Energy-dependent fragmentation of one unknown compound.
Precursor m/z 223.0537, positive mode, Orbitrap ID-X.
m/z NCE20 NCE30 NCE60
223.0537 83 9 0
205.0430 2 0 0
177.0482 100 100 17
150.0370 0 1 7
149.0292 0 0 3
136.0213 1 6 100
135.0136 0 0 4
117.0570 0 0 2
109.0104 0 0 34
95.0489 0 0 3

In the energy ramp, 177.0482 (C9H9N2S+) starts as the base peak and 136.0213 (C7H6NS+) ends as it.
adduct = [M+H]+
fragments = 177.0482 C9H9N2S+, 136.0213 C7H6NS+
formula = C10H10N2O2S
smiles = CN(CC(=O)O)c1nc2ccccc2s1
